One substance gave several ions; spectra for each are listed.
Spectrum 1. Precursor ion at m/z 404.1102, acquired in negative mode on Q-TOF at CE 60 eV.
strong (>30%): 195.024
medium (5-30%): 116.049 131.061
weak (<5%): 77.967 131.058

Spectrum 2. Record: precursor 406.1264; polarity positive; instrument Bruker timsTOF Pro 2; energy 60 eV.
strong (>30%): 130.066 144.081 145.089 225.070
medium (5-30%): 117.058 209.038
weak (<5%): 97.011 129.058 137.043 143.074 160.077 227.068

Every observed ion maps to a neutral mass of 405.1175 from 404.1102 as [M-H]-, 405.1191 from 406.1264 as [M+H]+.
Question: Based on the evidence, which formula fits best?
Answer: C19H23N3O3S2
Question: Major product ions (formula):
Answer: from the [M+H]+ precursor, 209.038 C9H9N2O2S+, 145.089 C10H11N+, 144.081 C10H10N+, 130.066 C9H8N+
Question: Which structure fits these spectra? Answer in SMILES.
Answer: CC1Cc2cc(S(N)(=O)=O)ccc2N1CC(=O)N1CCCC1c1cccs1
Question: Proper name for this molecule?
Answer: 2-methyl-1-{2-oxo-2-[2-(thiophen-2-yl)pyrrolidin-1-yl]ethyl}-2,3-dihydro-1H-indole-5-sulfonamide
